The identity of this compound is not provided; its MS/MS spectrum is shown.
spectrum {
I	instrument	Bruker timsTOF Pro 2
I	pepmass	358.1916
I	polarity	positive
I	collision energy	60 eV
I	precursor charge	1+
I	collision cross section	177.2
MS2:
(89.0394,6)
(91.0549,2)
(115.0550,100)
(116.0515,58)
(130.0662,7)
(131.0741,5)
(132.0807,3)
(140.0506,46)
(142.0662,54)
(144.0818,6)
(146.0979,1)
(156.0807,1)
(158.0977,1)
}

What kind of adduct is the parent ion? [M+H]+. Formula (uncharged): C23H23N3O. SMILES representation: c1cc(C2(C(=O)N3CCCN4c5ccccc5CC4C3)CC2)ccc1C#N. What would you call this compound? 4-(1-{1H,2H,3H,4H,5H,11H,11aH-[1,4]diazepino[1,2-a]indole-2-carbonyl}cyclopropyl)benzonitrile.
